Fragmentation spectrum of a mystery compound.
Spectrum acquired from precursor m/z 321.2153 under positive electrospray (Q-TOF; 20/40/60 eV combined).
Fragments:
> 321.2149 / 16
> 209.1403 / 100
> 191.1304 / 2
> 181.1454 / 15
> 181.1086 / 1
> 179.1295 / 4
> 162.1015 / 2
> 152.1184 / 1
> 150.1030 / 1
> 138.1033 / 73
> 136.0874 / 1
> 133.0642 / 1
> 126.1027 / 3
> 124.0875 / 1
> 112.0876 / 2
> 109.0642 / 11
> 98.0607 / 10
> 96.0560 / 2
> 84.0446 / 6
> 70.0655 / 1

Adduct [M+H]+ -> M = 321.2153 - 1.0073 = 320.2080 Da
Q: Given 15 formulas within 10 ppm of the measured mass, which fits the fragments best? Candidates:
C16H27F3N2O +1.5 ppm, 98%
C14H24N8O +2.2 ppm, 100%
C18H28N2O3 -6.1 ppm, 100%
Equal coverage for C14H24N8O and C18H28N2O3 in the MS/MS; the formula we report is C14H24N8O (+2.2 ppm, RDBE 7).
Diagnostic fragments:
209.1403 C10H17N4O+, loss of C4H8N4
181.1454 C9H17N4+, loss of C5H8N4O
179.1295 C9H15N4+, loss of C5H10N4O
138.1033 C7H12N3+, loss of C7H13N5O
98.0607 C5H8NO+, loss of C9H17N7
84.0446 C4H6NO+, loss of C10H19N7
Structure: CCCc1n[nH]c(C2CN(Cc3nnnn3CCC)CCO2)n1 (C14H24N8O).
